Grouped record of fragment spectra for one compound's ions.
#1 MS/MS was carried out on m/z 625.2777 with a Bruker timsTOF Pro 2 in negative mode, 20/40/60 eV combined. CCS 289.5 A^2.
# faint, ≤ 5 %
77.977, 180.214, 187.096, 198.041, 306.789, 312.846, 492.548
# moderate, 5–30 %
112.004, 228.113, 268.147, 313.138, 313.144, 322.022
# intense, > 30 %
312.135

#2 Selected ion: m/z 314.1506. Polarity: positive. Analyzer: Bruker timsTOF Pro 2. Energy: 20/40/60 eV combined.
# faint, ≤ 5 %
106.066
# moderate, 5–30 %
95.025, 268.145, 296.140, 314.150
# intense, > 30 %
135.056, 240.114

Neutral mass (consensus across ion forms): 313.1425 from 625.2777 as [2M-H]-, 313.1433 from 314.1506 as [M+H]+
Provide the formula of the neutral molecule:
C17H19N3O3
Main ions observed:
from the [M+H]+ precursor, 296.140 C17H18N3O2+; 268.145 C16H18N3O+; 240.114 C14H14N3O+; 135.056 C7H7N2O+; 95.025 C4H3N2O+
Resolved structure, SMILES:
CC(Cc1ccc(NC(=O)c2cnn(C3CC3)c2)cc1)C(=O)O
Which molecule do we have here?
3-[4-(1-cyclopropyl-1H-pyrazole-4-amido)phenyl]-2-methylpropanoic acid
